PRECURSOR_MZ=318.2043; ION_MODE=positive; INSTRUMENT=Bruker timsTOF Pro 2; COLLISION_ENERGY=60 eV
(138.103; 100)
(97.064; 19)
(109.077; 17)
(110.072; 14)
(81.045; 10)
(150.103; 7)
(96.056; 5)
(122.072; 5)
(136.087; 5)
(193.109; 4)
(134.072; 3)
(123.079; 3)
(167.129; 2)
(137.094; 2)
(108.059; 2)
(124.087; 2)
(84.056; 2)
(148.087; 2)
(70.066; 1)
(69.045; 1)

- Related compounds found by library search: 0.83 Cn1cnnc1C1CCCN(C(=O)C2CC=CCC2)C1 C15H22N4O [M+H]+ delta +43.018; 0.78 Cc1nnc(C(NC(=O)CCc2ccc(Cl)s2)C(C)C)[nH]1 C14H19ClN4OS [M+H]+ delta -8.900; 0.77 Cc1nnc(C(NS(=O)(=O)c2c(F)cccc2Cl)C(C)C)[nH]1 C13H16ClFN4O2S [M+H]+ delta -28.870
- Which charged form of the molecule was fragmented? [M+H]+
- State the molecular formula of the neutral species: C15H23N7O
- Assign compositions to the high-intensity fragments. 150.103 C8H12N3+; 138.103 C7H12N3+; 122.072 C6H8N3+; 110.072 C5H8N3+; 109.077 C6H9N2+; 97.064 C6H9O+; 96.056 C4H6N3+; 81.045 C4H5N2+
- To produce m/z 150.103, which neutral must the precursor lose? C7H12N4O
- Can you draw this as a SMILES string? Cn1cnnc1C1CCCN(C(=O)NCCCn2cccn2)C1
